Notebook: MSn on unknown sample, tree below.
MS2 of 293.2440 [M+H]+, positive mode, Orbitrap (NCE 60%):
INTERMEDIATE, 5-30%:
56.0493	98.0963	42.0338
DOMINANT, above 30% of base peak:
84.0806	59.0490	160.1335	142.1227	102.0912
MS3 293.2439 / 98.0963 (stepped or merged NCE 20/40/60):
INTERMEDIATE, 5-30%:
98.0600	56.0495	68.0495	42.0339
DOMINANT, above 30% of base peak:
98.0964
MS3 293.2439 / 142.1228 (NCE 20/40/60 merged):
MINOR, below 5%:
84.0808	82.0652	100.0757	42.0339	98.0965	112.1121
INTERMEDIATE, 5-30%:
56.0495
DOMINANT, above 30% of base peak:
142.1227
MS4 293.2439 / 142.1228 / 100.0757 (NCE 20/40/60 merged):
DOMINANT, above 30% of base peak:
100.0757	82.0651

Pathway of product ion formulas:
C14H33N2O4+, minus C8H21NO4 gives C6H12N+
C14H33N2O4+, minus C6H17NO3 gives C8H16NO+, minus C3H6 gives C5H10NO+
Assigned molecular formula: C14H32N2O4. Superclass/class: Organic nitrogen compounds > Organonitrogen compounds > Amines. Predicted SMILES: CC(O)CN(CCN(CC(C)O)CC(C)O)CC(C)O. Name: N,N,N',N'-Tetrakis(2-hydroxypropyl)ethylenediamine.
